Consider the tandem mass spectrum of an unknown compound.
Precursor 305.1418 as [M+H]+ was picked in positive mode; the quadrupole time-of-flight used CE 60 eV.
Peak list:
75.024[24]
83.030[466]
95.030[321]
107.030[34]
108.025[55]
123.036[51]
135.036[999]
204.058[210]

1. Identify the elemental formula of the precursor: C15H18FN4O2+
2. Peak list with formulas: 204.058 C10H7FN3O+, 95.030 C6H4F+
3. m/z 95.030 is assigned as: C6H4F+
4. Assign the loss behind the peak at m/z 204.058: C5H11NO
5. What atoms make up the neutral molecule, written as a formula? C15H17FN4O2
6. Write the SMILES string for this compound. O1CN(C(=O)c2nc(C)n(-c3ccc(F)cc3)n2)C(C)(C)C1
7. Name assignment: 3-(4,4-dimethyl-1,3-oxazolidine-3-carbonyl)-1-(4-fluorophenyl)-5-methyl-1H-1,2,4-triazole
